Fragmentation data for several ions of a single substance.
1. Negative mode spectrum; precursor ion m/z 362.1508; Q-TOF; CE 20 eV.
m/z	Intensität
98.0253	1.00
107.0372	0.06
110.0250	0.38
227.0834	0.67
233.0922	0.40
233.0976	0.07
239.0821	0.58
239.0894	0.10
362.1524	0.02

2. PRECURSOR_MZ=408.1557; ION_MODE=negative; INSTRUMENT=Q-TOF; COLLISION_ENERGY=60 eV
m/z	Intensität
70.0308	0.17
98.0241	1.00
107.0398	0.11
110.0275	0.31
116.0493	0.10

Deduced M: 363.1581 from 362.1508 as [M-H]-; 363.1575 from 408.1557 as [M+HCOO]-.
Q: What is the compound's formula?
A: C21H21N3O3
Q: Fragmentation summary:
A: from the [M-H]- precursor, 239.0821 C14H11N2O2-, 233.0922 C12H13N2O3-, 227.0834 C13H11N2O2-, 110.0250 C5H4NO2-, 98.0253 C4H4NO2-
Q: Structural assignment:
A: COc1ccccc1N1CC(C(=O)NCc2cc3ccccc3[nH]2)CC1=O
